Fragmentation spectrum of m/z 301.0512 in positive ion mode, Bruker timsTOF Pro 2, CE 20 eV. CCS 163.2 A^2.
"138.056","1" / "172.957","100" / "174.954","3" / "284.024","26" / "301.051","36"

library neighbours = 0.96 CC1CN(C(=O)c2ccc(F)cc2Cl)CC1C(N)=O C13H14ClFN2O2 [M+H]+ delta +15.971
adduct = [M+H]+
formula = C13H14Cl2N2O2
fragments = 284.024 C13H12Cl2NO2+; 172.957 C7H3Cl2O+
rdbe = 7
smiles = C1C(C)C(C(N)=O)CN1C(=O)c1ccc(Cl)cc1Cl
